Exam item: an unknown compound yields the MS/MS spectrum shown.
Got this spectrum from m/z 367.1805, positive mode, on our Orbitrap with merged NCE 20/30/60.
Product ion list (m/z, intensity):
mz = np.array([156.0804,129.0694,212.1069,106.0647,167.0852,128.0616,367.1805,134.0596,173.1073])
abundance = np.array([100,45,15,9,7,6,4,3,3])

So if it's [M+H]+, the molecule itself is 367.1805 - 1.0073 = 366.1732 Da.
Candidate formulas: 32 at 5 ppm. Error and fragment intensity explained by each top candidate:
C25H22N2O 0.0 ppm, 100%
C17H24ClFN6 -0.8 ppm, 100%
C15H20F2N8O +1.1 ppm, 100%
C17H26N4O3S +1.8 ppm, 100%
C22H23FN2O2 -3.1 ppm, 100%
Tie-break: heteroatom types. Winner C25H22N2O (0.0 ppm, RDBE 16); runner-up C17H24ClFN6 needs more element kinds.
Major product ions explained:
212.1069 C14H14NO+, loss of C11H9N
167.0852 C13H11+, loss of C12H12N2O
156.0804 C11H10N+, loss of C14H13NO
134.0596 C8H8NO+, loss of C17H15N
129.0694 C10H9+, loss of C15H14N2O
128.0616 C10H8+, loss of C15H15N2O
106.0647 C7H8N+, loss of C18H15NO
Assign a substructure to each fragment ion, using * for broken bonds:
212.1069 *N(*)C(=O)C(c1ccccc1)c1ccccc1
167.0852 *C(c1ccccc1)c1ccccc1
156.0804 *CCc1[nH]c2ccccc2c1C*
Answer: 2,2-diphenyl-1-(1,3,4,5-tetrahydro-2H-pyrido[4,3-b]indol-2-yl)ethanone; C25H22N2O; C(C(=O)N1CCc2[nH]c3ccccc3c2C1)(c1ccccc1)c1ccccc1
